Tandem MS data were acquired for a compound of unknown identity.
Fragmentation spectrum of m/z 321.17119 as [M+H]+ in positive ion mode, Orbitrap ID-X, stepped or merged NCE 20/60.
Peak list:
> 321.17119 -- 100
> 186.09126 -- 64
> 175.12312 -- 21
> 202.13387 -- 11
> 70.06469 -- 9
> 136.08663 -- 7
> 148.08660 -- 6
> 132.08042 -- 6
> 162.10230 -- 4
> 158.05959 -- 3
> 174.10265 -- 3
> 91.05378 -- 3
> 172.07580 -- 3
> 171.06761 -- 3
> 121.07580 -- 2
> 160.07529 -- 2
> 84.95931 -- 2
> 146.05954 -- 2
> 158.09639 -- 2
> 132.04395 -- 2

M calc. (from [M+H]+): 321.17119 - 1.0073 = 320.1639 Da
14 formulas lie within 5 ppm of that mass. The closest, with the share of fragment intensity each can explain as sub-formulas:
C19H20N4O +0.6 ppm, 99%
C9H18F2N10O +1.9 ppm, 83%
C16H21FN4O2 -2.9 ppm, 99%
Coverage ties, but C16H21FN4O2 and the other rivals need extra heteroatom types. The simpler C19H20N4O is right (+0.6 ppm; RDBE 12).
Fragment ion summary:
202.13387 C12H16N3+, loss of C7H5NO
186.09126 C12H12NO+, loss of C7H9N3
175.12312 C11H15N2+, loss of C8H6N2O
136.08663 C7H10N3+, loss of C12H11NO
70.06469 C4H8N+, loss of C15H13N3O
Best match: c1ccc2oc(C3CCCN(c4ncnc5c4CCC5)C3)nc2c1 [C19H20N4O]
